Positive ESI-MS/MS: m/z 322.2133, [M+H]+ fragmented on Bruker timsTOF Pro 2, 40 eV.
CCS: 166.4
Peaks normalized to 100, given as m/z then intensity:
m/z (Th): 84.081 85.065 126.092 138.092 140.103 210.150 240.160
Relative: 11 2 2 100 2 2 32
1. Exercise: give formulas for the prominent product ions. 240.160 C13H22NO3+; 138.092 C8H12NO+; 84.081 C5H10N+
2. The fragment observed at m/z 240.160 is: C13H22NO3+
3. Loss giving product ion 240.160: C4H6N2
4. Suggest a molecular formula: C17H27N3O3
5. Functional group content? amide, pyrrolidine, imidazole
6. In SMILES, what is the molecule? Cc1nccn1CC1CCCN1C(=O)CCOC1CCOCC1
